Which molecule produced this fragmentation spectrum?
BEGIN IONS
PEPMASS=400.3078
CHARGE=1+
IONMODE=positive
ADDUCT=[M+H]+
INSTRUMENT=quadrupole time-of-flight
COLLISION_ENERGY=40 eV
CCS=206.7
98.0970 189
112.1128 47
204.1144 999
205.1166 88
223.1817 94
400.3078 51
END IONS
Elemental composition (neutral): C23H37N5O
Q: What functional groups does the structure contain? tertiary amine; aniline nitrogen; urea; pyridine; piperidine; pyrrolidine
Putative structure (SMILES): O=C(NCc1ccnc(N2CCCC2)c1)N1CCC(CN2CCCCCC2)CC1
